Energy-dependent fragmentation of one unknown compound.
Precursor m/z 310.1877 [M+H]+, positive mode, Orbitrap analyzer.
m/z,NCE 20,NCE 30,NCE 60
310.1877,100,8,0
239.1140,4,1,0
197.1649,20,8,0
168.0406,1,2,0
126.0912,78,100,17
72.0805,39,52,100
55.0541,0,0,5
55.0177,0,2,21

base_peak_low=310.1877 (C14H24N5O3+); base_peak_high=72.0805 (C4H10N+)
Q: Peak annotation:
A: 197.1649 C11H21N2O+; 126.0912 C7H12NO+; 72.0805 C4H10N+; 55.0177 C3H3O+
Q: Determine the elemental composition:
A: C14H23N5O3
Q: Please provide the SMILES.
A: C(C)(C)(CNC(=O)CCn1cc([N+](=O)[O-])cn1)N1CCCC1
